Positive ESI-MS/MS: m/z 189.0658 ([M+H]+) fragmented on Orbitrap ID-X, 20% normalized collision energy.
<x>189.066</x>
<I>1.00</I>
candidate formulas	C10H8N2O2 (-0.3 ppm), C7H12ClF3 (+3.0 ppm), C5H9ClN6 (+4.3 ppm)
formula	C10H8N2O2
